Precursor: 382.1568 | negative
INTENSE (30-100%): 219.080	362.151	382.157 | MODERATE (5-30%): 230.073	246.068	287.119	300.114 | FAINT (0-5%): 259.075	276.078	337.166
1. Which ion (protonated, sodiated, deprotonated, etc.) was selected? [M-H]-
2. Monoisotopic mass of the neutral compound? 383.1645
3. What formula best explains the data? C21H22FN3O3
4. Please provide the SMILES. COC(C(=O)Nc1ccc2[nH]c(Cc3ccccc3F)nc2c1)C1CCOC1
5. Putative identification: N-{2-[(2-fluorophenyl)methyl]-1H-1,3-benzodiazol-5-yl}-2-methoxy-2-(oxolan-3-yl)acetamide
6. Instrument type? Bruker timsTOF Pro 2
7. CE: 20/40/60 eV combined
8. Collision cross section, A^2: 215.1
